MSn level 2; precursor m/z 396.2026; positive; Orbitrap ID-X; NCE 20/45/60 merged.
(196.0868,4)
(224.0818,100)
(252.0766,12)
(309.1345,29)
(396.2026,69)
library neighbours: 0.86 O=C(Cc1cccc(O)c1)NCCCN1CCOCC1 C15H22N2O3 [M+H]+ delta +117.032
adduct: [M+H]+
formula: C21H25N5O3
precursor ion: C21H26N5O3+
neutral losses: C4H9NO (morpholine) to 309.1345
rdbe: 12
smiles: O=C(Cn1c(=O)n(-c2ccccc2)c2ncccc21)NCCCN1CCOCC1
name: N-[3-(MORPHOLIN-4-YL)PROPYL]-2-{2-OXO-3-PHENYL-1H,2H,3H-IMIDAZO[4,5-B]PYRIDIN-1-YL}ACETAMIDE
